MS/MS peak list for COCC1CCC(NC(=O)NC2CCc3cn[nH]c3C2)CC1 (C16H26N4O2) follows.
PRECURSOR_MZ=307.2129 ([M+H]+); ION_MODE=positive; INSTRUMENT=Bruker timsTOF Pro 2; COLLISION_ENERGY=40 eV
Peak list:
strong (>30%): 121.0769 [C7H9N2+] 95.0864 [C7H11+]
medium (5-30%): 164.0831 [C8H10N3O+] 94.0656 [C6H8N+]
weak (<5%): 144.1393 [C8H18NO+] 93.0704 [C7H9+] 112.1132 [C7H14N+]
